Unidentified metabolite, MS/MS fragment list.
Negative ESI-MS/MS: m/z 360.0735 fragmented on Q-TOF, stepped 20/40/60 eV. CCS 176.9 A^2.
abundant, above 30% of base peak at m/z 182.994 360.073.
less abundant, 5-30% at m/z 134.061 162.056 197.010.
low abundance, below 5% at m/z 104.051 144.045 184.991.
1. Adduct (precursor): [M-H]-
2. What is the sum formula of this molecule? C15H15ClF3N3O2
3. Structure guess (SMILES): Cc1c(Cl)c(C(F)(F)F)nn1CC(=O)NCc1ccccc1CO
4. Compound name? 2-[4-chloro-5-methyl-3-(trifluoromethyl)-1H-pyrazol-1-yl]-N-{[2-(hydroxymethyl)phenyl]methyl}acetamide
